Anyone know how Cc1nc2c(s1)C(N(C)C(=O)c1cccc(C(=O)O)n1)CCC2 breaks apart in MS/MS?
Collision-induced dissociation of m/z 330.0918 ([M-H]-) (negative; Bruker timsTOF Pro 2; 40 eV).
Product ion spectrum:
s, >30%: 135.0559
m, 5-30%: 78.0340, 229.0805, 138.0366
w, <5%: 119.0257, 179.0641, 74.0070, 106.0292
Ion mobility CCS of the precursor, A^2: 192.5
